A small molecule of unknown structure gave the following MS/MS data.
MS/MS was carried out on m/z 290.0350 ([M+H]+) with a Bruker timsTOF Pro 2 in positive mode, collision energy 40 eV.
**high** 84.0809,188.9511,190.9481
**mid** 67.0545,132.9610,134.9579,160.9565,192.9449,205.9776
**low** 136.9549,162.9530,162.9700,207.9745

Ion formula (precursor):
C12H14Cl2NO3+
Peak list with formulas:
188.9511 C7H3Cl2O2+, 132.9610 C5H3Cl2+, 84.0809 C5H10N+
Note: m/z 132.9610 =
C5H3Cl2+
To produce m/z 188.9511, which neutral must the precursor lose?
C5H11NO
Top-ranked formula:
C12H13Cl2NO3
Annotated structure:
O=C(NC1CCCC1O)c1cc(Cl)cc(Cl)c1O
